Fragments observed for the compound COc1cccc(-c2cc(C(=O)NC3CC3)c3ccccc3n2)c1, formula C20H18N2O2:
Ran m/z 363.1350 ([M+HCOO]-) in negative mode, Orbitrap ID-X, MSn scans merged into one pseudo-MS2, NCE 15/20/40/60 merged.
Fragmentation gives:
Strong (30-100%):
44.9977, 234.0923 [C16H12NO-], 317.1295 [C20H17N2O2-]
Medium (5-30%):
82.0299 [C4H4NO-], 190.0663 [C14H8N-], 204.0817 [C15H10N-], 218.0612 [C15H8NO-], 219.0689 [C15H9NO-], 248.1080
Weak (0-5%):
252.1029, 264.1029 [C17H14NO2-], 272.1079 [C19H14NO-]
